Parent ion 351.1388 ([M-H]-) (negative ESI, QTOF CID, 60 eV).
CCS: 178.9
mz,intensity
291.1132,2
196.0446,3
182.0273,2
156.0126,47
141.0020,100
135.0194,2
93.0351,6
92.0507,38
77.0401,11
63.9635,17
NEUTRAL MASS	352.1457
FORMULA	C17H24N2O4S
NAME	2-(1-{[4-(benzenesulfonyl)-1,4-diazepan-1-yl]methyl}cyclopropyl)acetic acid
SMILES	O=C(O)CC1(CN2CCCN(S(=O)(=O)c3ccccc3)CC2)CC1
